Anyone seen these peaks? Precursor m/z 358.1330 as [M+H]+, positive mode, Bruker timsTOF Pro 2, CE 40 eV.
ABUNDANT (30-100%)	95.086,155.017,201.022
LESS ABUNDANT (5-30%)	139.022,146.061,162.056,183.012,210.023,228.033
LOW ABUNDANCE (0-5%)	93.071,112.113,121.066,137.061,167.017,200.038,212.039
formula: C16H23NO6S
smiles: COc1ccc(S(=O)(=O)NCC2CCCCC2O)c(CC(=O)O)c1
